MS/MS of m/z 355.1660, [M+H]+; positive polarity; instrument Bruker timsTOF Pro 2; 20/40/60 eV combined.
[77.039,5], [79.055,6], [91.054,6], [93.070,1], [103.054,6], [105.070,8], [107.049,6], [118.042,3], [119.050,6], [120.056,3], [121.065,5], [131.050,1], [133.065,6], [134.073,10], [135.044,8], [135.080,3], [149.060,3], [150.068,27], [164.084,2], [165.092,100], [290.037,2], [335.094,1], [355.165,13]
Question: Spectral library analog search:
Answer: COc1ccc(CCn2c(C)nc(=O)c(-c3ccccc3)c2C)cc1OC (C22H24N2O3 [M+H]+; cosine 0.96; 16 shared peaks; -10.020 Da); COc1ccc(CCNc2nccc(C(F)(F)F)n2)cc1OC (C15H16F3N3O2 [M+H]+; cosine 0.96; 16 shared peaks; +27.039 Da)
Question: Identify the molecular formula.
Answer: C20H22N2O4
Question: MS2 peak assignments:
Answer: 165.092 C10H13O2+; 150.068 C9H10O2+; 134.073 C9H10O+
Question: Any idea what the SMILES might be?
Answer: COc1ccc(CCN(C)C(=O)COc2ccc(C#N)cc2)cc1OC
